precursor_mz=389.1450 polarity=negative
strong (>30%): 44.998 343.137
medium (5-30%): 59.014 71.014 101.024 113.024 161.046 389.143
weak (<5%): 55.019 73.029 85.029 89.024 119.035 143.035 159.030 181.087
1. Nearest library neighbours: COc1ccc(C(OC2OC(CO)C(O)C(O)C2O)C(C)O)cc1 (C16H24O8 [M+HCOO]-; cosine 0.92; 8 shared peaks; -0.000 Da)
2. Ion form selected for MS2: [M+HCOO]-
3. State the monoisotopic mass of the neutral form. 344.1471
4. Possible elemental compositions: C16H24O8 (-0.9 ppm), C10H25FN6O2S2 (+1.0 ppm), C14H24ClF3N2O2 (-3.0 ppm), C14H30Cl2N2OS (+3.5 ppm); 32 CHNOPSFCl formulas within 5 ppm
5. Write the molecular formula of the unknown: C16H24O8
6. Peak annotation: 161.046 C6H9O5-, 101.024 C4H5O3-, 71.014 C3H3O2-, 59.014 C2H3O2-, 44.998 CHO2-
7. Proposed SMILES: COc1ccc(C(O)C(C)OC2OC(CO)C(O)C(O)C2O)cc1
8. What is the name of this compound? (-)-erythro-Anethole glycol 2-glucoside
9. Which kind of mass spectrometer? Orbitrap ID-X
10. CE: stepped or merged NCE 15/20/60
